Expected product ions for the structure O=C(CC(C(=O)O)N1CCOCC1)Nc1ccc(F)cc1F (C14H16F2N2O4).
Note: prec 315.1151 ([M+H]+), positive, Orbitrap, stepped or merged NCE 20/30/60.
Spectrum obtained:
45.0333:13.1% [C2H5O+];
68.0491:2.4% [C4H6N+];
70.0647:3.6% [C4H8N+];
98.0596:3.1% [C5H8NO+];
100.0388:3.2% [C4H6NO2+];
114.0909:2.5% [C6H12NO+];
126.0545:7.7% [C6H8NO2+];
144.0652:100.0% [C6H10NO3+];
186.0760:2.2% [C8H12NO4+];
269.1092:6.9% [C13H15F2N2O2+];
315.1150:26.4% [C14H17F2N2O4+]
